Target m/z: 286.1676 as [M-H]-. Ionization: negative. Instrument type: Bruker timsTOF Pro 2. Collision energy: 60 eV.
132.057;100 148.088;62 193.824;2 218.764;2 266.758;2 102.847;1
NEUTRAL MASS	287.1746
FORMULA	C15H21N5O
FRAGMENTS	148.088 C8H10N3-; 132.057 C7H6N3-
SMILES	Cc1nc(C2CCCCN2C(=O)c2c(C)ccn2C)n[nH]1
